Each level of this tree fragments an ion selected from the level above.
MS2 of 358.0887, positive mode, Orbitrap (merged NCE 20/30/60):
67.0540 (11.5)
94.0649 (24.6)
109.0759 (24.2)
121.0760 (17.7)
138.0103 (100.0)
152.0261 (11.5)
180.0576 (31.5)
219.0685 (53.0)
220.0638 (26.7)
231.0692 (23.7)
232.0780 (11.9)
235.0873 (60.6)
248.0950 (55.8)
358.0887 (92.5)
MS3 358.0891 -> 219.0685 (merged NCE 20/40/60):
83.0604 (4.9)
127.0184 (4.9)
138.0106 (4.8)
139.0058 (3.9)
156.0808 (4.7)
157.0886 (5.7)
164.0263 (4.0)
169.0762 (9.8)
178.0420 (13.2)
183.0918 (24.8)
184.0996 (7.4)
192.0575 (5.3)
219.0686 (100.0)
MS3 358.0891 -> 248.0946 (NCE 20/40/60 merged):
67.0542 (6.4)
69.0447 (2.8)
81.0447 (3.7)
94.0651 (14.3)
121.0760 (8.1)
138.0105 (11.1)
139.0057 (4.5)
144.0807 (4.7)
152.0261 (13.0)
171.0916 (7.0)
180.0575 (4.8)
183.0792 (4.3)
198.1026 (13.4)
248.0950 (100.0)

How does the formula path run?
C17H17ClN5S+ -(C5H5N3S)-> C12H12ClN2+
C17H17ClN5S+ -(C4H2N2S)-> C13H15ClN3+
What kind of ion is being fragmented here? [M+H]+. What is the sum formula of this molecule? C17H16ClN5S. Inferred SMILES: Clc1ccccc1-n1ncc(NCc2nc(C#N)cs2)c1C(C)C.
